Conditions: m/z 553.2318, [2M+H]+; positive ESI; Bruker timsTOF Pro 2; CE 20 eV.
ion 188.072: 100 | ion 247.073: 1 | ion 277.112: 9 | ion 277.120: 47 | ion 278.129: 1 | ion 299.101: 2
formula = C14H16N2O4
fragments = 277.120 C14H17N2O4+, 188.072 C11H10NO2+
groups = ester; amide; lactam; benzene ring
smiles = CNC(=O)COC(=O)c1ccc(N2CCCC2=O)cc1
name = (methylcarbamoyl)methyl 4-(2-oxopyrrolidin-1-yl)benzoate
